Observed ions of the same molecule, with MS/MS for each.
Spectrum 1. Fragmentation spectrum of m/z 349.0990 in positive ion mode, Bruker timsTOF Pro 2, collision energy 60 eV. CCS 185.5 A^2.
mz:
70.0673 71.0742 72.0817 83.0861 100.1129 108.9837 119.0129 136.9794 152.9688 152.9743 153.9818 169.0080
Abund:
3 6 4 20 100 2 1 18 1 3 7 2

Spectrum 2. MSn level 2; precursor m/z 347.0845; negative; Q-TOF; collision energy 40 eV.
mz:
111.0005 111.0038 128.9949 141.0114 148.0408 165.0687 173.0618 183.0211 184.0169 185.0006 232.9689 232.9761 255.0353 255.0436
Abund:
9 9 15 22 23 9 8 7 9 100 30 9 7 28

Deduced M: 348.0917 from 349.0990 as [M+H]+, 348.0918 from 347.0845 as [M-H]-.
FORMULA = C14H21ClN2O4S
FRAGMENTS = from the [M+H]+ precursor, 153.9818 C7H3ClO2+; 136.9794 C7H2ClO+; 100.1129 C6H14N+; 83.0861 C6H11+; 71.0742 C4H9N+
SMILES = S(=O)(=O)(NC(CC)(CC)CN)c1ccc(C(=O)OC)c(Cl)c1
NAME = methyl 4-{[3-(aminomethyl)pentan-3-yl]sulfamoyl}-2-chlorobenzoate
